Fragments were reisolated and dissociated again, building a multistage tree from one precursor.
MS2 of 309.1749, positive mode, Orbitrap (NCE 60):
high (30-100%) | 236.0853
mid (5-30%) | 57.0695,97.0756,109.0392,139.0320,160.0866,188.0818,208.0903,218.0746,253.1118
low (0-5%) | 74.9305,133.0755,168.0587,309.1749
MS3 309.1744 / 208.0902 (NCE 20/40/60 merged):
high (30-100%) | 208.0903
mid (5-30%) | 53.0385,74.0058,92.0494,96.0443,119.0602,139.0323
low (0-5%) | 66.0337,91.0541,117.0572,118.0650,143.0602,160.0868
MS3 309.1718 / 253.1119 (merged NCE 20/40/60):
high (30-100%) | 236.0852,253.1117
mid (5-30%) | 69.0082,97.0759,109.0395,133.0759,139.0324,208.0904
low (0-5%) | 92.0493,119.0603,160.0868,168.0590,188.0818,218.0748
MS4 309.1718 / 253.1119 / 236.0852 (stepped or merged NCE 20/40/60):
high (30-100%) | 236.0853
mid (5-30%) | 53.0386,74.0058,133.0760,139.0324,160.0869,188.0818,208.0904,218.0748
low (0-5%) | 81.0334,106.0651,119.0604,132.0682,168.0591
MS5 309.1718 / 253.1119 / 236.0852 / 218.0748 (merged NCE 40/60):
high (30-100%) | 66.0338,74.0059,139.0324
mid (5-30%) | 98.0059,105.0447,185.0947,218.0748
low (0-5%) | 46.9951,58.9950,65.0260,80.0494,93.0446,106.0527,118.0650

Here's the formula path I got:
C15H25N4OS+, minus C5H11NO gives C10H14N3S+
C15H25N4OS+, minus C4H8 gives C11H17N4OS+, minus H3N gives C11H14N3OS+, minus H2O gives C11H12N3S+
Question: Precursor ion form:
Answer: [M+H]+
Question: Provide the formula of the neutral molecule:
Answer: C15H24N4OS
Question: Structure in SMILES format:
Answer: CSc1nc(C)cc(N2CCC(C(=O)NC(C)(C)C)C2)n1
Question: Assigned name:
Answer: N-tert-butyl-1-[6-methyl-2-(methylsulfanyl)pyrimidin-4-yl]pyrrolidine-3-carboxamide
